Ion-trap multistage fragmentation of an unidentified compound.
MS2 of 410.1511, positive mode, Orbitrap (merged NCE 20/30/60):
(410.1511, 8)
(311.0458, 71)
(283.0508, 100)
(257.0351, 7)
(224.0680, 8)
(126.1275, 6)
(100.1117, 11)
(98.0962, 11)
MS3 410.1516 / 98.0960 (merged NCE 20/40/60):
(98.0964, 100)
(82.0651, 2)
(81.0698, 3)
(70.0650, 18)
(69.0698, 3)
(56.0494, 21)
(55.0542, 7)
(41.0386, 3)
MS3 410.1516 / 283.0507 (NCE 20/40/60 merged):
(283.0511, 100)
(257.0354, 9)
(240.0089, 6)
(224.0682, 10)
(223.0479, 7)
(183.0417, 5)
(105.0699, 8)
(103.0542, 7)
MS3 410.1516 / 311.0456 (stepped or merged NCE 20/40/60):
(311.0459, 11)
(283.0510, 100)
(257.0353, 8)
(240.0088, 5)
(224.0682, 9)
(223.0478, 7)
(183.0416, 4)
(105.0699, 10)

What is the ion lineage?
C20H23F3N3OS+, minus C14H11F3N2OS gives C6H12N+
C20H23F3N3OS+, minus C7H13NO gives C13H10F3N2S+
C20H23F3N3OS+, minus C6H13N gives C14H10F3N2OS+
{"adduct": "[M+H]+", "formula": "C20H22F3N3OS", "smiles": "CC1CCCN(C(=O)C(C)Sc2nc(-c3ccccc3)cc(C(F)(F)F)n2)C1"}
